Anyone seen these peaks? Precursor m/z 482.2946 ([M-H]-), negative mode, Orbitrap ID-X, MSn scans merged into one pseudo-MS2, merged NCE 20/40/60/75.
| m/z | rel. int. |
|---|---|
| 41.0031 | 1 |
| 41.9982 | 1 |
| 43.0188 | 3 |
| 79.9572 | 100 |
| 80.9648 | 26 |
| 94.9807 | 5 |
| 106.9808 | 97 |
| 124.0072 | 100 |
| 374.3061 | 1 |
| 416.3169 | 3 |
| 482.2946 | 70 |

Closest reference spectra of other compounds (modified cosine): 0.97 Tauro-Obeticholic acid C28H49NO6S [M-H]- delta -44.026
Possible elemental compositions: C26H45NO5S (+0.1 ppm), C24H39F2N5O3 (-0.5 ppm), C21H46ClN5O3S (+1.8 ppm), C27H46FNOS2 (+2.9 ppm); 33 CHNOPSFCl formulas within 5 ppm
Based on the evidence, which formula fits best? C26H45NO5S
Key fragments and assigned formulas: 124.0072 C2H6NO3S-, 106.9808 C2H3O3S-, 94.9807 CH3O3S-, 80.9648 HO3S-, 79.9572 O3S-
What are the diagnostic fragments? 124.0072 = taurine; 79.9572 = SO3 radical anion
Chemical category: Lipids and lipid-like molecules / Steroids and steroid derivatives
NP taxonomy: Terpenoids / Steroids
Assigned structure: CC(CCC(=O)NCCS(=O)(=O)O)C1CCC2C3CCC4CC(O)CCC4(C)C3CCC12C
Title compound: Taurolithocholic acid
Name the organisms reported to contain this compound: Homo sapiens
